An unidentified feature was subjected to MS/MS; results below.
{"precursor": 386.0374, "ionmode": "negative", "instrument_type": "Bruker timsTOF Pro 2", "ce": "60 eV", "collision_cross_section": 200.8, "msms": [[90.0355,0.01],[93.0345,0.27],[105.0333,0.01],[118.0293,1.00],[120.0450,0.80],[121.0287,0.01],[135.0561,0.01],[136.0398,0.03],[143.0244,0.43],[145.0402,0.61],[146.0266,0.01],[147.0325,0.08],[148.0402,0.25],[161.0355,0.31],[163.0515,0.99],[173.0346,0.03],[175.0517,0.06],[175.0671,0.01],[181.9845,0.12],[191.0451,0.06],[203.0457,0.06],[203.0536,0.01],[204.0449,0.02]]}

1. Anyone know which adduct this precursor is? [M-H]-
2. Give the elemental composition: C18H14ClN3O3S
3. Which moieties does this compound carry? amide; lactam; benzene ring; thiazole; aryl chloride
4. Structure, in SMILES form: O=C1COc2ccc(C(=O)NCCc3nc4cc(Cl)ccc4s3)cc2N1
5. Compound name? N-[2-(5-chloro-1,3-benzothiazol-2-yl)ethyl]-3-oxo-3,4-dihydro-2H-1,4-benzoxazine-6-carboxamide
